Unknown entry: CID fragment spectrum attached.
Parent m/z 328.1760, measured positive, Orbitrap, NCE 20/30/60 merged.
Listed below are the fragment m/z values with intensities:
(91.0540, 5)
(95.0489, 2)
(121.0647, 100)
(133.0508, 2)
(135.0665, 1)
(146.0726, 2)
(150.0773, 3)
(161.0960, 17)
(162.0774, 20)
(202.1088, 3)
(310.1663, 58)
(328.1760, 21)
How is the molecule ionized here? [M+H]+
Which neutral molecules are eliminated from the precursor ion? H2O (water) to 310.1663
Write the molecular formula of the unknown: C17H21N5O2
2D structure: c1(CC(C)(O)CNc2ncnc3c2ncn3C)ccc(OC)cc1
